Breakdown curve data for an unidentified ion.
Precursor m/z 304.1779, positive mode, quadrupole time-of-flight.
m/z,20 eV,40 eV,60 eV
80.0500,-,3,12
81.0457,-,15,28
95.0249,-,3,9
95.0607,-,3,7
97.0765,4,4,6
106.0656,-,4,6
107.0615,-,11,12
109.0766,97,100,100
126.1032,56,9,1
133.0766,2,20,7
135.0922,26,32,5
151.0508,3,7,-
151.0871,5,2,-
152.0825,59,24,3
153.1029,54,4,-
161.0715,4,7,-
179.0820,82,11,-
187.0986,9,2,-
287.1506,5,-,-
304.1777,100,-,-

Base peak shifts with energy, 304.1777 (C15H22N5O2+) first, then 109.0766 (C6H9N2+) at the top of the ramp.
adduct: [M+H]+
fragments: 179.0820 C9H11N2O2+, 153.1029 C8H13N2O+, 152.0825 C7H10N3O+, 135.0922 C8H11N2+, 133.0766 C8H9N2+, 126.1032 C6H12N3+, 109.0766 C6H9N2+, 107.0615 C6H7N2+
formula: C15H21N5O2
smiles: c1cn[nH]c1C1OCCCC1C(=O)NCc1cc(C)nn1C
